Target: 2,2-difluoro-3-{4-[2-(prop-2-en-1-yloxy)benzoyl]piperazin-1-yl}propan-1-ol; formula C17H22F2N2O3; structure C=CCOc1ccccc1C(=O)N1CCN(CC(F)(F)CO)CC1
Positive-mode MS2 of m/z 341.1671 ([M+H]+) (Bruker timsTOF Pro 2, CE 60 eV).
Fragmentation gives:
Strong, 30-100%: 77.039 [C3H6FO+], 79.055 [C6H7+], 103.055 [C8H7+], 105.070 [C8H9+], 115.055 [C9H7+], 121.029 [C7H5O2+], 133.029 | Medium, 5-30%: 105.034 [C7H5O+]
Ion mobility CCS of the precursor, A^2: 178.4
